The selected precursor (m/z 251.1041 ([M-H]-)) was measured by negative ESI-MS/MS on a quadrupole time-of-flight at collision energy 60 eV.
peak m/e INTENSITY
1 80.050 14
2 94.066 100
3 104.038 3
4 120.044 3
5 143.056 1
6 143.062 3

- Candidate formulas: C12H16N2O4 (+1.5 ppm), C13H12N6 (-3.8 ppm), C13H17FN2S (+6.9 ppm); 15 CHNOPSFCl formulas within 10 ppm
- what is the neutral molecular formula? C12H16N2O4
- Assign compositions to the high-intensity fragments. 120.044 C7H6NO-, 94.066 C6H8N-, 80.050 C5H6N-
- Putative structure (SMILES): Cc1ccc(C(=O)N2CCOCC2C(=O)O)n1C
